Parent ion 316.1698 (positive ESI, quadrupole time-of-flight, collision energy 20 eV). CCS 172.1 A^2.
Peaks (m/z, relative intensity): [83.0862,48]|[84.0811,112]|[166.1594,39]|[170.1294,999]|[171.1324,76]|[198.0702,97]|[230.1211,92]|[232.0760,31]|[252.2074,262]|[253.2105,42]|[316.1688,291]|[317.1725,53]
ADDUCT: [M+H]+
FORMULA: C14H25N3O3S
PRECURSOR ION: C14H26N3O3S+
FRAGMENTS: 230.1211 C11H20NO2S+, 198.0702 C8H12N3OS+, 170.1294 C8H16N3O+, 84.0811 C5H10N+, 83.0862 C6H11+
DIAGNOSTIC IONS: 84.0811 = tetrahydropyridinium (piperidine type)
SMILES: CC(CS(=O)(=O)N1CCCC(N2CCNC2=O)C1)C1CC1
